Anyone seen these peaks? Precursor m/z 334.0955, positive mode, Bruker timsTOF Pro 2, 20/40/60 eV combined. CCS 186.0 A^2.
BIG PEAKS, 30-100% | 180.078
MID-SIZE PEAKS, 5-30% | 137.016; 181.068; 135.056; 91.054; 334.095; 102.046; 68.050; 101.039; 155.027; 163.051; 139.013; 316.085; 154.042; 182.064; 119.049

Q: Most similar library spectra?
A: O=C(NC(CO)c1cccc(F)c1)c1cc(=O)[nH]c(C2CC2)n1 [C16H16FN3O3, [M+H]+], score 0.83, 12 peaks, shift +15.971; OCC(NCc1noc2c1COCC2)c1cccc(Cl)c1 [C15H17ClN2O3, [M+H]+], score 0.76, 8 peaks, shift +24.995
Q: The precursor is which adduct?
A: [M+H]+
Q: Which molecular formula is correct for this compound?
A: C16H16ClN3O3
Q: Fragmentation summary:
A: 180.078 C8H10N3O2+; 163.051 C8H7N2O2+; 155.027 C8H8ClO+; 137.016 C8H6Cl+; 135.056 C7H7N2O+; 102.046 C8H6+; 101.039 C8H5+; 91.054 C7H7+
Q: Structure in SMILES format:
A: O=C(NC(CO)c1cccc(Cl)c1)c1cc(=O)[nH]c(C2CC2)n1
